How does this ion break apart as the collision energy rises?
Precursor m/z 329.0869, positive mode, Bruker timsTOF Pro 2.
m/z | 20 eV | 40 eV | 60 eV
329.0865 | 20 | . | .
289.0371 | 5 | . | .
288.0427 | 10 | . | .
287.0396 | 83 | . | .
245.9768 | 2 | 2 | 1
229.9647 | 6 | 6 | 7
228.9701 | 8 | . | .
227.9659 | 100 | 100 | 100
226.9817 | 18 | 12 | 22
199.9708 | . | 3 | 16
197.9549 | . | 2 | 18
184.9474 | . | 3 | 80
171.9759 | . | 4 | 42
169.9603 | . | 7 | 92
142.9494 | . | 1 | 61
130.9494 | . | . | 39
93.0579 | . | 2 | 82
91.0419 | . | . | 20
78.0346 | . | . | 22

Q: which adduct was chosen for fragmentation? [M+H]+. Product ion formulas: 287.0396 C11H16BrN2O2+, 227.9659 C8H7BrNO2+, 226.9817 C8H8BrN2O+, 199.9708 C7H7BrNO+, 197.9549 C7H5BrNO+, 184.9474 C6H4BrNO+, 171.9759 C6H7BrN+, 169.9603 C6H5BrN+. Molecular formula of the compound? C14H21BrN2O2. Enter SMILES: Cc1c(Br)cc(C(=O)N(C(C)C)C(C)C)c(=O)n1C. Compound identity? 5-bromo-1,6-dimethyl-2-oxo-N,N-bis(propan-2-yl)-1,2-dihydropyridine-3-carboxamide.
